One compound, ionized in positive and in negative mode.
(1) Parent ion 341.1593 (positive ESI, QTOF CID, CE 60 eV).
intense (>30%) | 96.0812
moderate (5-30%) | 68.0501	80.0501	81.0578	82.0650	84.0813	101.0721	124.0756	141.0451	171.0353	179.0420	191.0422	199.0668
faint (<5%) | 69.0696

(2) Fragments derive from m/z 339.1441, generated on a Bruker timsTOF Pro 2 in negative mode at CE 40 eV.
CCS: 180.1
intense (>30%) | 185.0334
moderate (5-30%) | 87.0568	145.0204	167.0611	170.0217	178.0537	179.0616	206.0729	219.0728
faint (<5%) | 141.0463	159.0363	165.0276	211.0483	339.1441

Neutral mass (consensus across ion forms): 340.1520 from 341.1593 as [M+H]+; 340.1514 from 339.1441 as [M-H]-
Elemental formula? C16H19F3N4O. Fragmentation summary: from the [M-H]- precursor, 219.0728 C12H9F2N2-, 185.0334 C8H4F3N2-, 179.0616 C12H7N2-, 170.0217 C8H3F3N-, 145.0204 C8H2FN2-. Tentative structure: CNC(=O)CN1CCC(Nc2cc(C#N)ccc2C(F)(F)F)CC1.
